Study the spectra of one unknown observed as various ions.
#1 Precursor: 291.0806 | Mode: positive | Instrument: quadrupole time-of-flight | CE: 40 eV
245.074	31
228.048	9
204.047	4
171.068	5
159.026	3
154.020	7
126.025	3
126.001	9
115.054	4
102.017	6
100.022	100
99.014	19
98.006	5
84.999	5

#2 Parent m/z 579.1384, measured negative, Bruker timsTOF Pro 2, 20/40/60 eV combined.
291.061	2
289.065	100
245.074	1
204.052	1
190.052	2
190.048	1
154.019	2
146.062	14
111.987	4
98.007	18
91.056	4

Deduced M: 290.0733 from 291.0806 as [M+H]+; 290.0728 from 579.1384 as [2M-H]-.
Formula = C14H14N2O3S
Fragments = from the [2M-H]- precursor, 289.065 C14H13N2O3S-; 146.062 C9H8NO-; 111.987 C4H2NOS-; 98.007 C4H4NS-; 91.056 C7H7-
Smiles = Cc1ncc(C(=O)NC(Cc2ccccc2)C(=O)O)s1
Name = 2-[(2-methyl-1,3-thiazol-5-yl)formamido]-3-phenylpropanoic acid
